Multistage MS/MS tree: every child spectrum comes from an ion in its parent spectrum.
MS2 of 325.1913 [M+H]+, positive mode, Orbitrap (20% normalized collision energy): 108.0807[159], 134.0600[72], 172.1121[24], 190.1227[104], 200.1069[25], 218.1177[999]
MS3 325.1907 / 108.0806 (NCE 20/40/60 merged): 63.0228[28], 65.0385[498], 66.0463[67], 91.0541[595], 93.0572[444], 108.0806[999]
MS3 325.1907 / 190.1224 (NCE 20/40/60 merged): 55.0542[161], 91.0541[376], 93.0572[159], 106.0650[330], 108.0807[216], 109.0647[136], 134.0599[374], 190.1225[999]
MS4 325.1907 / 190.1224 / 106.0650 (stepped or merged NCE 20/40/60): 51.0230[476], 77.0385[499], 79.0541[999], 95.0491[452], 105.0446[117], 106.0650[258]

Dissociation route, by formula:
C20H25N2O2+, minus C13H15NO2 gives C7H10N+
C20H25N2O2+, minus C8H9NO gives C12H16NO+, minus C5H8O gives C7H8N+
Q: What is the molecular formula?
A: C20H24N2O2
Q: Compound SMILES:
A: Cc1cccc(NC(=O)CCCCC(=O)Nc2cccc(C)c2)c1
